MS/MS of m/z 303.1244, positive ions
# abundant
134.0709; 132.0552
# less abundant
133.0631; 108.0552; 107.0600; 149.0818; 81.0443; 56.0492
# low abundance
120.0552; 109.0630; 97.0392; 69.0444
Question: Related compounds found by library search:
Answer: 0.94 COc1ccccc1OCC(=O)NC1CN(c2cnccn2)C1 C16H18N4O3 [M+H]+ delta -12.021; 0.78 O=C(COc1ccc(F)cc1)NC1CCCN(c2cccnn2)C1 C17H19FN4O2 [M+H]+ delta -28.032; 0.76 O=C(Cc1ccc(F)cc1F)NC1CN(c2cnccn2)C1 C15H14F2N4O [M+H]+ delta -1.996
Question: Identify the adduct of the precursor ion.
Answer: [M+H]+
Question: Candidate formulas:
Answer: C12H19ClF4N2 (-0.5 ppm), C11H20F2O7 (-1.9 ppm), C8H23N4O4PS (-2.1 ppm), C15H15FN4O2 (-2.6 ppm), C8H15FN10S (-4.9 ppm); 23 CHNOPSFCl formulas within 5 ppm
Question: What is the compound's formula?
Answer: C15H15FN4O2
Question: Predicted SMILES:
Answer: O=C(COc1ccc(F)cc1)NC1CN(c2cnccn2)C1
Question: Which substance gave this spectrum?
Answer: 2-(4-fluorophenoxy)-N-[1-(pyrazin-2-yl)azetidin-3-yl]acetamide
Question: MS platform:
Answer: Orbitrap ID-X
Question: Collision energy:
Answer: NCE 60%
